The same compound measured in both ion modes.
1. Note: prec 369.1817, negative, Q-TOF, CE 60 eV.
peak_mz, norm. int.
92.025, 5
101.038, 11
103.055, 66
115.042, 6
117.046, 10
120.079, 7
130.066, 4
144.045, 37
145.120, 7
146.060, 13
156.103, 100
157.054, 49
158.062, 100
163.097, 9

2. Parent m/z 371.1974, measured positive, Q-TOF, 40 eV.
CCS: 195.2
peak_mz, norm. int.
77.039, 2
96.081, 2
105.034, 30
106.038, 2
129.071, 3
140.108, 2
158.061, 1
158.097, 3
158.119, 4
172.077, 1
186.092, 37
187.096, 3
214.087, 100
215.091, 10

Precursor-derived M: 370.1890 from 369.1817 as [M-H]-; 370.1901 from 371.1974 as [M+H]+.
Based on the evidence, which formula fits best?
C21H26N2O4
What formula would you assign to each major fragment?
from the [M+H]+ precursor, 214.087 C13H12NO2+; 186.092 C12H12NO+; 158.119 C8H16NO2+; 158.097 C11H12N+; 105.034 C7H5O+
SMILES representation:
O=C(O)CCC1CCCN(C(=O)CCCc2ncc(-c3ccccc3)o2)C1
